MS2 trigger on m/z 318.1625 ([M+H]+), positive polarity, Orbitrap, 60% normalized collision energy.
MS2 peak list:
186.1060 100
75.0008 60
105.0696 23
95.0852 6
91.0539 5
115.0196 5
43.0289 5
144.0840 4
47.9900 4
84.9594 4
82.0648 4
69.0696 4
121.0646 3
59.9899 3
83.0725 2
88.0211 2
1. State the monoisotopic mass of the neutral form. 317.1562
2. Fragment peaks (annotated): 186.1060 C8H16N3S+, 105.0696 C8H9+, 91.0539 C7H7+
3. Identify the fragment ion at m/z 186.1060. C8H16N3S+
4. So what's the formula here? C17H23N3OS
5. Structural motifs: amide, benzene ring
6. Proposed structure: CCCCCCc1nnc(NC(=O)CCc2ccccc2)s1
7. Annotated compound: N-(5-hexyl-1,3,4-thiadiazol-2-yl)-3-phenylpropanamide
